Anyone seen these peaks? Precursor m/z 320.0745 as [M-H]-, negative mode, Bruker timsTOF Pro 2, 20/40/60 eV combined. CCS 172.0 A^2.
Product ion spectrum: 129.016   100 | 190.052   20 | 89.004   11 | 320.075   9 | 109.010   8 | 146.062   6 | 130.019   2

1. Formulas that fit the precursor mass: C16H13F2NO4 (+1.6 ppm), C14H15F4NOS (+2.3 ppm), C13H21Cl2N3S (-4.8 ppm), C7H18F2N5O3PS (-5.7 ppm), C7H12F5N7S (+7.1 ppm); 71 CHNOPSFCl formulas within 10 ppm
2. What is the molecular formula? C16H13F2NO4
3. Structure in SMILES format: c1cc(C(=O)O)cc(C(=O)NCCOc2ccc(F)cc2F)c1
